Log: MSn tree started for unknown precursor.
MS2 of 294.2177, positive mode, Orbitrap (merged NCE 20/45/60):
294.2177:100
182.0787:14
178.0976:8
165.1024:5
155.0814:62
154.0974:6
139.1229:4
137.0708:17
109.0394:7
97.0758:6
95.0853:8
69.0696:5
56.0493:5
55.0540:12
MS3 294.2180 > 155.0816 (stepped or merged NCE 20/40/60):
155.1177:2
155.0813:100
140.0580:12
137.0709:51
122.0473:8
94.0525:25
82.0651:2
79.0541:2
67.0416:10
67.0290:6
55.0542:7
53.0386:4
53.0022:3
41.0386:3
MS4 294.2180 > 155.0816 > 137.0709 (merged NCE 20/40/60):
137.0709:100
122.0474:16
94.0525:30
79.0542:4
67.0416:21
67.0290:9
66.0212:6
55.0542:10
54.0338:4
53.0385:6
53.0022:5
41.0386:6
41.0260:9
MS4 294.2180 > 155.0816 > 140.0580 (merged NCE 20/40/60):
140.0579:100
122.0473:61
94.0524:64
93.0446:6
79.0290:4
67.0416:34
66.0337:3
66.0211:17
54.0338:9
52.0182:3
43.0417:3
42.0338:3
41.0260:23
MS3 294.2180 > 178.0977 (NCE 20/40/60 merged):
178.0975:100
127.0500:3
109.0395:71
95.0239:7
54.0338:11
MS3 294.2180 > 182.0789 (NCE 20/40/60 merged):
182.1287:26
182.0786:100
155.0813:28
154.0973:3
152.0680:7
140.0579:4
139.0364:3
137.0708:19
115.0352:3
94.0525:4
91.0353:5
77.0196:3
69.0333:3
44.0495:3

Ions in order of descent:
C16H28N3O2+ -(C7H16O)-> C9H12N3O+
Q: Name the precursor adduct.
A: [M+H]+
Q: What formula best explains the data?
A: C16H27N3O2
Q: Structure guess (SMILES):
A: CCn1nc(C(C)C)cc1C(=O)NC1CCOC(C)(C)C1
